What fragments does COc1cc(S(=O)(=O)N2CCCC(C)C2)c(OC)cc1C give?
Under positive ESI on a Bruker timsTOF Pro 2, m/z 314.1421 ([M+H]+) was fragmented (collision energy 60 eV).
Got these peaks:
(139.076, 16%);(136.053, 4%);(124.052, 14%);(121.065, 3%);(121.029, 12%);(109.029, 7%);(108.057, 14%);(107.049, 7%);(106.042, 14%);(105.034, 16%);(98.097, 10%);(96.057, 2%);(93.070, 2%);(93.034, 8%);(91.055, 100%);(84.081, 7%);(80.062, 3%);(79.054, 9%);(78.047, 15%);(77.039, 30%)
CCS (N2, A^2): 168.5
